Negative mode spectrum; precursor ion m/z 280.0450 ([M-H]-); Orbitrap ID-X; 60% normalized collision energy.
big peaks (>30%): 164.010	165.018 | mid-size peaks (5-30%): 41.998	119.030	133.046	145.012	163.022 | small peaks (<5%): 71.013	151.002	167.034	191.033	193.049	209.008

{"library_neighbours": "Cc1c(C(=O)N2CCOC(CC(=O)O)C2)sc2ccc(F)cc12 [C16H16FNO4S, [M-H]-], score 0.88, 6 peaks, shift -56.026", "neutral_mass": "281.0522", "candidate_formulas": "C13H12FNO3S (+0.3 ppm), C11H6F3N5O (-0.6 ppm), C8H7F4N5O2 (-4.7 ppm), C8H12F5NO2S (+4.9 ppm); 21 CHNOPSFCl formulas within 5 ppm", "formula": "C13H12FNO3S", "fragments": "165.018 C9H6FS-; 164.010 C9H5FS-; 145.012 C9H5S-; 41.998 CNO-", "smiles": "Cc1c(C(=O)NC(C)C(=O)O)sc2ccc(F)cc12"}
